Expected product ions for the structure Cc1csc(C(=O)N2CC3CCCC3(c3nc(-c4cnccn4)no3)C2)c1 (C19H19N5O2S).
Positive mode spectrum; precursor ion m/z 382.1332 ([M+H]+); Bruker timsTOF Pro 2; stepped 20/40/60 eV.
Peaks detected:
97.011/51 125.006/999 284.115/110 382.134/275
Ion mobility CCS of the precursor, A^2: 186.8
